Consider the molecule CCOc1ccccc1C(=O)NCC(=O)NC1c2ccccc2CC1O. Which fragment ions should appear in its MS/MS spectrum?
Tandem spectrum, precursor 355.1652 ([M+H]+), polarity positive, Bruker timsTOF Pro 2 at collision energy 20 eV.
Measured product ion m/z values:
{"mz": [121.0293, 121.0654, 133.0656, 149.0603, 150.0925, 178.0875, 205.0971, 206.0817, 337.1559],
 "rel_int": [0.02, 0.11, 0.12, 0.87, 0.07, 0.08, 0.12, 0.46, 1.00],
 "ion": ["C7H5O2+", "C8H9O+", "C9H9O+", "C9H9O2+", "C9H12NO+", "C10H12NO2+", "C11H13N2O2+", "C11H12NO3+", "C20H21N2O3+"]}
CCS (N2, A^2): 263.6
